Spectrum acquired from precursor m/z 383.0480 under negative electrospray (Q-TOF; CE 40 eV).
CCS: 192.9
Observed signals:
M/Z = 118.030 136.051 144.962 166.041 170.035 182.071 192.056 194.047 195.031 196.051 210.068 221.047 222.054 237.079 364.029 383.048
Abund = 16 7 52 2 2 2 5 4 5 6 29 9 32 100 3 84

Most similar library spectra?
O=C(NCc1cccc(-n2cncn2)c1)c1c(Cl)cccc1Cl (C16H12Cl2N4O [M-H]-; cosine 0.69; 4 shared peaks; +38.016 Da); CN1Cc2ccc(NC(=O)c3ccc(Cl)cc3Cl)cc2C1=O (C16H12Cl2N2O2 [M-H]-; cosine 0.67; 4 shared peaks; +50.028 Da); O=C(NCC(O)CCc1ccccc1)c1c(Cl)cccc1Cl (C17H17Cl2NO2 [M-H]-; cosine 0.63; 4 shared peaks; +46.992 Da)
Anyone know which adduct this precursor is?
[M-H]-
Molecule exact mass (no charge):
384.0545
Possible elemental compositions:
C19H14Cl2N4O (+2.1 ppm), C13H16Cl2F2N4O3 (-3.8 ppm), C19H13FN2O4S (-7.1 ppm), C13H12F4N2O7 (-7.3 ppm), C20H17ClN2S2 (+8.1 ppm); 208 CHNOPSFCl formulas within 10 ppm
Which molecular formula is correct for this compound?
C19H14Cl2N4O
Precursor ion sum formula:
C19H13Cl2N4O-
Interpreted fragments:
237.079 C13H9N4O-; 222.054 C12H6N4O-; 144.962 C6H3Cl2-
Structure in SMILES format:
Cc1nn(-c2ccc(C#N)cc2)c(NC(=O)c2cc(Cl)cc(Cl)c2)c1C
